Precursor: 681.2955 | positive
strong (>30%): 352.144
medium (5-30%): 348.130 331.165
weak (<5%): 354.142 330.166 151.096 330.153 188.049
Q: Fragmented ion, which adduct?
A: [2M+Na]+
Q: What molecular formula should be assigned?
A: C18H20FN3O2
Q: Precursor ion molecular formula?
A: C36H40F2N6NaO4+
Q: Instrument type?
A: Bruker timsTOF Pro 2
Q: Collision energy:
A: 40 eV
Q: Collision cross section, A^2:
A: 258.8
